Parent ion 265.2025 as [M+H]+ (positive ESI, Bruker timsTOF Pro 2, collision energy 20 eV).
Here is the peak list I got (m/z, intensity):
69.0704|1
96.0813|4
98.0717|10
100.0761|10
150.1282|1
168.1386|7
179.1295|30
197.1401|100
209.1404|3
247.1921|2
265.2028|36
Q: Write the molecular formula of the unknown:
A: C14H24N4O
Q: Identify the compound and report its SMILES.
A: CC(C)=CCN1CCCC(O)(Cc2nncn2C)C1
Q: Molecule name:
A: 3-[(4-methyl-4H-1,2,4-triazol-3-yl)methyl]-1-(3-methylbut-2-en-1-yl)piperidin-3-ol
